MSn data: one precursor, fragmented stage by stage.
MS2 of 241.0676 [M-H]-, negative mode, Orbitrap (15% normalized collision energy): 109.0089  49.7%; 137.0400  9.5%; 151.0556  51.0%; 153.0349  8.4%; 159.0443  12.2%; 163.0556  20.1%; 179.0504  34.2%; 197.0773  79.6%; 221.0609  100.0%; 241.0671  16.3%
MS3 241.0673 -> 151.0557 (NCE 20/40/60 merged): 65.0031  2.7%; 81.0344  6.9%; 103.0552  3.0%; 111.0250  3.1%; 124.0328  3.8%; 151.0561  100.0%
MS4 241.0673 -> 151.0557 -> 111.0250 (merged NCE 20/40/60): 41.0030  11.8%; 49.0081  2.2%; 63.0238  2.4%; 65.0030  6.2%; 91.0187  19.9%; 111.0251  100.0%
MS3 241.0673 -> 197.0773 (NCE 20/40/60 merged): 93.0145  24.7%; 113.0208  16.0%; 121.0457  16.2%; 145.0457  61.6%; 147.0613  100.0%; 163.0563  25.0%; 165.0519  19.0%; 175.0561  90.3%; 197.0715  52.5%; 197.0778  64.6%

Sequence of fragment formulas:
C12H11F2O3- -(CO2)-> C11H11F2O-
- Chemical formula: C12H12F2O3
- Report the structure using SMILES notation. O=C(O)C1(c2ccc(F)cc2F)CCOCC1
- State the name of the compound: 4-(2,4-difluorophenyl)oxane-4-carboxylic acid
